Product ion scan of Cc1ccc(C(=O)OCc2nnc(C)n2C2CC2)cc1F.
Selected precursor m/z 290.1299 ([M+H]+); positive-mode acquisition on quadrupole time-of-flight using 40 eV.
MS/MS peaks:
Ion m/z	Height %	Annotation
78.035	5
82.066	3
83.030	6
96.056	20
109.046	52	C7H6F+
136.088	100
137.041	95	C8H6FO+
232.089	3	C12H11FN3O+
